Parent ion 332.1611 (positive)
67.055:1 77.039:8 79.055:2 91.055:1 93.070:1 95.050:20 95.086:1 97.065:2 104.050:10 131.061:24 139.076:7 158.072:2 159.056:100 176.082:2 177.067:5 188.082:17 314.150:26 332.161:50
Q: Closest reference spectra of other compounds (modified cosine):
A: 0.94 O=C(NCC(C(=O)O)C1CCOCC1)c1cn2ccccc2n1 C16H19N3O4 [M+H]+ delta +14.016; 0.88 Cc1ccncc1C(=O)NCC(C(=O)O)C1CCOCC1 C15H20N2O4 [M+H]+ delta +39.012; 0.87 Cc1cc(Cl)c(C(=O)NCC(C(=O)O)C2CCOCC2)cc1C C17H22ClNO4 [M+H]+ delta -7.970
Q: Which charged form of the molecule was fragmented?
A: [M+H]+
Q: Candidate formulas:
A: C17H21N3O4 (+1.9 ppm), C9H26ClN7O2S (-5.7 ppm), C16H24F2NO2P (+7.7 ppm); 44 CHNOPSFCl formulas within 10 ppm
Q: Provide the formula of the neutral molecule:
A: C17H21N3O4
Q: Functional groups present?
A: carboxylic acid; amide; pyridine; imidazole
Q: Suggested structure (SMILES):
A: Cc1ccn2cc(C(=O)NCC(C(=O)O)C3CCOCC3)nc2c1
Q: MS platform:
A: Bruker timsTOF Pro 2
Q: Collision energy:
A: 20/40/60 eV combined
Q: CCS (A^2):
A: 185.2
